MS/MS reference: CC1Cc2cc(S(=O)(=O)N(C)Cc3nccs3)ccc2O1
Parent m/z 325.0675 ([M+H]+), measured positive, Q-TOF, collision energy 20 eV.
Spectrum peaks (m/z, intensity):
325.0679 (961), 294.0260 (207), 282.0261 (57), 232.0800 (268), 230.0641 (37), 197.0275 (999), 190.9957 (27), 149.0607 (61), 133.0656 (73), 127.0333 (58), 98.0064 (304)
